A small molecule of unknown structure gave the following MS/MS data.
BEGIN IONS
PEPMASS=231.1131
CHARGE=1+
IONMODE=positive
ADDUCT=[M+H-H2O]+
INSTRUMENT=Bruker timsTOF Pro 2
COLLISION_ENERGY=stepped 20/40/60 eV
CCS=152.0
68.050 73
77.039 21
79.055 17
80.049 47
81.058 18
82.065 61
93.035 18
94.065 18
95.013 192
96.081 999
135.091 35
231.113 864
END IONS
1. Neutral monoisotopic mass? 248.1161
2. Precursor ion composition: C13H15N2O2+
3. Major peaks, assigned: 96.081 C6H10N+; 82.065 C5H8N+; 68.050 C4H6N+
4. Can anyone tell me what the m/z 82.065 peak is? C5H8N+
5. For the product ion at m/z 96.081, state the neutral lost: C7H5NO2
6. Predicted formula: C13H16N2O3
7. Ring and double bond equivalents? 7
8. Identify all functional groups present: alcohol, tertiary amine, piperidine, furan
9. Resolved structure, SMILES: OC1CCCN(Cc2cc(-c3ccco3)on2)C1
10. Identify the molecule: 1-{[5-(furan-2-yl)-1,2-oxazol-3-yl]methyl}piperidin-3-ol
